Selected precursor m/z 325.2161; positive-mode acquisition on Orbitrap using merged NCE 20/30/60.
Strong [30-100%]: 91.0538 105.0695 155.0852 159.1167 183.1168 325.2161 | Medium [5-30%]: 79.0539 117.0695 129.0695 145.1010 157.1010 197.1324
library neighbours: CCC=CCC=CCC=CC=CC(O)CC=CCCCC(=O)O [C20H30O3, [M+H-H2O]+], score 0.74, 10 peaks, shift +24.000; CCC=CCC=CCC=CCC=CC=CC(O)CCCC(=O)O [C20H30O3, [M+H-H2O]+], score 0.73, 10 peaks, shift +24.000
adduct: [M+H-2H2O]+
formula: C22H32O4
fragments: 183.1168 C14H15+; 159.1167 C12H15+; 155.0852 C12H11+; 105.0695 C8H9+; 91.0538 C7H7+
class: Lipids and lipid-like molecules > Fatty Acyls > Eicosanoids
groups: carboxylic acid; alcohol; alkyne
name: Iloprost
smiles: CC#CCC(C)C(O)C=CC1C(O)CC2CC(=CCCCC(=O)O)CC21
